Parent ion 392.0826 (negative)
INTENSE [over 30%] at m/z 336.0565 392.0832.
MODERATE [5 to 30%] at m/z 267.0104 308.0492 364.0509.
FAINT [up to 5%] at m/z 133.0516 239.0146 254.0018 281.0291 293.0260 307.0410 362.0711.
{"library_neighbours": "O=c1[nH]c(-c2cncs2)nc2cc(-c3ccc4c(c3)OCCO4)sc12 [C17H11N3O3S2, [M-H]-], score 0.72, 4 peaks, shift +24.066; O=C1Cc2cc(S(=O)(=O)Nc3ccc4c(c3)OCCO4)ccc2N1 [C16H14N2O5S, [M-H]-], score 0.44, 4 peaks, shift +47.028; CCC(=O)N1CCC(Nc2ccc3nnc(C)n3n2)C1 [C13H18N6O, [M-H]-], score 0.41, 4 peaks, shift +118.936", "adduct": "[M-H]-", "neutral_mass": "393.0896", "candidate_formulas": "C19H15N5O3S (+0.8 ppm), C10H24ClN5O5S2 (-2.2 ppm), C9H18F3N7O3S2 (+8.7 ppm), C13H20N3O9P (-9.8 ppm); 166 CHNOPSFCl formulas within 10 ppm", "formula": "C19H15N5O3S", "fragments": "364.0509 C17H10N5O3S-, 362.0711 C18H12N5O2S-, 336.0565 C16H10N5O2S-", "smiles": "O=c1[nH]c(-c2nnc(C3CC3)[nH]2)nc2cc(-c3ccc4c(c3)OCCO4)sc12", "instrument": "Bruker timsTOF Pro 2", "collision_energy": "20/40/60 eV combined", "ccs": "216.4"}
